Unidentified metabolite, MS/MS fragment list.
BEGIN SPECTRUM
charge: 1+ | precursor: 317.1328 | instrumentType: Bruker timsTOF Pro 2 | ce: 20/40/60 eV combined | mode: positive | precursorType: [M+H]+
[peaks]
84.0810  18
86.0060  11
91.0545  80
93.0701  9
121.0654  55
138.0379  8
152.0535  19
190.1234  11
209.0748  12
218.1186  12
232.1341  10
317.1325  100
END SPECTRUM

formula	C17H20N2O2S
smiles	c1cccc(C)c1OCC(=O)N1CCCCC1c1nccs1
